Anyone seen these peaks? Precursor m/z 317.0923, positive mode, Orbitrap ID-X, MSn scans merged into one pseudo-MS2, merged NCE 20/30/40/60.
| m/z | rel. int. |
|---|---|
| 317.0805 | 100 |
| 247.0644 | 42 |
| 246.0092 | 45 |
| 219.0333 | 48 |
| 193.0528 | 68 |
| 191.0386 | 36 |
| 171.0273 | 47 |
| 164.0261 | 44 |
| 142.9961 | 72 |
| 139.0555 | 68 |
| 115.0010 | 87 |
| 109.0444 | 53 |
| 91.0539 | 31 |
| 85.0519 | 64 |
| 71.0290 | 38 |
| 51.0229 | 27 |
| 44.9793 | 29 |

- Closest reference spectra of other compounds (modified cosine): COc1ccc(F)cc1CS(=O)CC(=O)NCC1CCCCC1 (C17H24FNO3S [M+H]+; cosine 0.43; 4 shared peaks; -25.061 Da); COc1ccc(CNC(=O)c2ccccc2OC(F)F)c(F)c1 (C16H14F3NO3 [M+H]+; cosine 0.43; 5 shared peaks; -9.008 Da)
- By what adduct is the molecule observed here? [M+H]+
- Suggest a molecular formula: C14H13ClN6O
- Annotation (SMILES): O=C(CCn1cnnn1)Nc1cc(-n2cccc2)ccc1Cl
